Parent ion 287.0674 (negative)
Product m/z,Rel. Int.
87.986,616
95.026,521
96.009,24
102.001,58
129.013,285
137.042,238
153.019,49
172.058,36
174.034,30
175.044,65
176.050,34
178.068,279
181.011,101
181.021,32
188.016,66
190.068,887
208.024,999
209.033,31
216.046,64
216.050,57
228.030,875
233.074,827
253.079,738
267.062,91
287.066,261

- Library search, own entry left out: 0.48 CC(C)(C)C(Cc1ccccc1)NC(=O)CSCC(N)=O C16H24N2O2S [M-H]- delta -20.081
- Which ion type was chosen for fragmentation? [M-H]-
- Candidate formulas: C12H14F2N2O2S (+0.9 ppm), C20H10F2 (-1.3 ppm), C14H18ClFOS (-1.4 ppm); 45 CHNOPSFCl formulas within 10 ppm
- Write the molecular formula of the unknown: C12H14F2N2O2S
- Fragment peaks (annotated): 267.062 C12H12FN2O2S-; 228.030 C10H8F2NOS-; 208.024 C10H7FNOS-; 178.068 C10H9FNO-; 172.058 C8H8F2NO-; 129.013 C4H5N2OS-; 102.001 C3H4NOS-; 87.986 C2H2NOS-
- What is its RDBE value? 6
- Proposed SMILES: CC(NC(=O)CSCC(N)=O)c1ccc(F)cc1F
- MS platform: Bruker timsTOF Pro 2
- Which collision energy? 20 eV
- Collision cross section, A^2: 162.6
